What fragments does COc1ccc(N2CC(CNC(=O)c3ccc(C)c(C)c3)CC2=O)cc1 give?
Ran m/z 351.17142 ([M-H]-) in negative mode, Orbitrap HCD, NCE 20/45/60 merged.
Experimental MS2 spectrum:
Product m/z: 41.99798 120.04472 148.07588 351.17133
Relative: 23.2 7.0 30.1 100.0
